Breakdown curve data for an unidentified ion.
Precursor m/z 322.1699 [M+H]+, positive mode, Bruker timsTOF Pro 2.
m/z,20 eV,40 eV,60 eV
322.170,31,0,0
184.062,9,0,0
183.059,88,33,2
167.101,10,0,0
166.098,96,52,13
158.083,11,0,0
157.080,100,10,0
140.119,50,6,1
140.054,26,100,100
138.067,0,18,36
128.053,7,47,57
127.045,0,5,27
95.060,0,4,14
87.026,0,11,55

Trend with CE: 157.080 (C7H13N2S+) dominant early, 140.054 (C7H10NS+) dominant late.
Q: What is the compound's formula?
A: C15H23N5OS
Q: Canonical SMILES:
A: CCn1nc(C)c(NC(=O)NCCc2nc(C)c(C)s2)c1C
